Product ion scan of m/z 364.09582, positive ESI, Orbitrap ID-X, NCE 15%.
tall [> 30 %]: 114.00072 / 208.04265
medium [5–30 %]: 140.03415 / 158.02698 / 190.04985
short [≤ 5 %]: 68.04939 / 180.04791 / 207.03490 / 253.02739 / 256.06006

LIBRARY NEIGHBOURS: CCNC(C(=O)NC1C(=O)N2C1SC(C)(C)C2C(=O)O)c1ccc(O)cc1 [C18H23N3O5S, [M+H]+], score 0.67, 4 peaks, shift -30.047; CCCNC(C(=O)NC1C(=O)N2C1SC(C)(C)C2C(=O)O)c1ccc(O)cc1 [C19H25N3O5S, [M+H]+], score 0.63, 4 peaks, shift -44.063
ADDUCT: [M+H]+
NEUTRAL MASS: 363.0889
FORMULA: C16H17N3O5S
CLASS: Beta lactams
SMILES: CC1=C(C(=O)O)N2C(=O)C(NC(=O)C(N)c3ccc(O)cc3)C2SC1
NAME: cefadroxil
